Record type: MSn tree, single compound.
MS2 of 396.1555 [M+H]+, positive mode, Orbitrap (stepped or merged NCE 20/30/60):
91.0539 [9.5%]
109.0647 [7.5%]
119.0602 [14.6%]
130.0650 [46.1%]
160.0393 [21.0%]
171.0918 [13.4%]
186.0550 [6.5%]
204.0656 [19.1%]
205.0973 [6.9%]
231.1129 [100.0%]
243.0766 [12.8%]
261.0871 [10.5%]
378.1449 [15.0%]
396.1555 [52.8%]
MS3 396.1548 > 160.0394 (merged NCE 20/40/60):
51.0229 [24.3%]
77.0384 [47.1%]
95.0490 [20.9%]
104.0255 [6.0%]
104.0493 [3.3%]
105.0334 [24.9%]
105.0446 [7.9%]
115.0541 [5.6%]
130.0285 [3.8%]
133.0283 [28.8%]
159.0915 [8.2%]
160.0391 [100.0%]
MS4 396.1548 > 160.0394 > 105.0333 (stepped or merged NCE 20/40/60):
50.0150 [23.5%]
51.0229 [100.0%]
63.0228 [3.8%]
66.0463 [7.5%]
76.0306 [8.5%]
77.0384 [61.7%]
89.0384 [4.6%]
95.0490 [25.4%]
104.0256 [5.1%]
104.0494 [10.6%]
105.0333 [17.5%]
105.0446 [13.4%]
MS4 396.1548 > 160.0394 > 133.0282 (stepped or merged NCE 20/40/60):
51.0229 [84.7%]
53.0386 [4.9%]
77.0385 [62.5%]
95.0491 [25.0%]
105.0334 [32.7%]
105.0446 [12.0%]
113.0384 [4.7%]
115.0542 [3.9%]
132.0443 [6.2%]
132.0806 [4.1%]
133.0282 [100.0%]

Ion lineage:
C21H22N3O5+ -(C12H16N2O3)-> C9H6NO2+ -(C2HNO)-> C7H5O+
C21H22N3O5+ -(C12H16N2O3)-> C9H6NO2+ -(CHN)-> C8H5O2+
Elemental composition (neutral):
C21H21N3O5
SMILES:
O=C1c2ccccc2C(=O)N1CC(O)CNc1ccc(N2CCOCC2=O)cc1
